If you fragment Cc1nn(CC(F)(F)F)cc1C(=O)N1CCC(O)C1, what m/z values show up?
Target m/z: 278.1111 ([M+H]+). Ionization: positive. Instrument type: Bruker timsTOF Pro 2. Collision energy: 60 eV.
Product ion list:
```
    191.0436 100 = C7H6F3N2O+
    171.0371 33
    122.0476 8 = C6H6N2O+
    121.0404 15
    115.0356 3
    110.0217 14
    109.0397 2 = C5H5N2O+
    95.0297 5
    94.0529 12 = C5H6N2+
    93.0451 10 = C5H5N2+
    83.0106 13 = C2H2F3+
    82.0290 12 = C4H4NO+
    81.0214 5 = C4H3NO+
```
Ion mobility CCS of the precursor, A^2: 158.6
